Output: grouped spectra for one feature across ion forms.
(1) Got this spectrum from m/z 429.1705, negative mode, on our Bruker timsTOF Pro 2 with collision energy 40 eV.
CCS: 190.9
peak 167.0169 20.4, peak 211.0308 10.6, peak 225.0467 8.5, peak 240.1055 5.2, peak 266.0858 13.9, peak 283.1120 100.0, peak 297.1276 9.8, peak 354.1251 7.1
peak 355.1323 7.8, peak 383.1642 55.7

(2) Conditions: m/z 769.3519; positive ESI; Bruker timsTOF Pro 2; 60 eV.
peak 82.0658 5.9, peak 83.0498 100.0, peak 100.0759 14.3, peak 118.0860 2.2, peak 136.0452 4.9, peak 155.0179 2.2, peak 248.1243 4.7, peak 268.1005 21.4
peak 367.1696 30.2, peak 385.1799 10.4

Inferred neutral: 384.1723 from 429.1705 as [M+HCOO]-, 384.1723 from 769.3519 as [2M+H]+
What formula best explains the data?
C18H28N2O5S
Which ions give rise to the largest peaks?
from the [M+HCOO]- precursor, 383.1642 C18H27N2O5S-, 297.1276 C14H21N2O3S-, 283.1120 C13H19N2O3S-, 266.0858 C13H16NO3S-, 167.0169 C8H7O2S-
Resolved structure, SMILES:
O=S(=O)(c1ccc(CCC(=O)NCC2(O)CCOC2)cc1)N(CC)CC
